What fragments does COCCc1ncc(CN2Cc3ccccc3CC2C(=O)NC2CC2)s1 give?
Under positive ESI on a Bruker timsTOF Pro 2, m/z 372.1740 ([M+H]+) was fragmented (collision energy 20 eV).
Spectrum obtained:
m/z (Th) | 156.048 | 372.175 | 287.122 | 217.134 | 215.119 | 124.023 | 132.082 | 229.134 | 158.064 | 126.038 | 213.106
Abundance | 100 | 48 | 31 | 25 | 14 | 9 | 8 | 6 | 4 | 2 | 2
assignment | C7H10NOS+ | C20H26N3O2S+ | C16H19N2OS+ | C13H17N2O+ | C13H15N2O+ | C6H6NS+ | C9H10N+ | C14H17N2O+ | C7H12NOS+ | C6H8NS+ | C10H17N2OS+
Collision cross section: 190.0
